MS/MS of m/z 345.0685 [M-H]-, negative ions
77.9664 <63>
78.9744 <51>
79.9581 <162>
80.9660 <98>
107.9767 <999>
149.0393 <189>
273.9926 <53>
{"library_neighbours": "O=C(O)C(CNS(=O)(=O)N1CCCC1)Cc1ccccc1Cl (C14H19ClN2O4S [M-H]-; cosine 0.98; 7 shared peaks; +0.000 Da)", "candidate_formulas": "C14H19ClN2O4S (+1.1 ppm), C13H19F4O2PS (-6.3 ppm), C11H18F3N2O3PS (+8.6 ppm); 112 CHNOPSFCl formulas within 10 ppm", "formula": "C14H19ClN2O4S", "fragments": "149.0393 C4H9N2O2S-; 79.9581 O3S-; 78.9744 HNO2S-; 77.9664 NO2S-", "groups": "carboxylic acid; sulfonamide; benzene ring; pyrrolidine; aryl chloride", "smiles": "O=C(O)C(CNS(=O)(=O)N1CCCC1)Cc1ccc(Cl)cc1", "instrument": "Bruker timsTOF Pro 2", "collision_energy": "40 eV", "ccs": "178.4"}
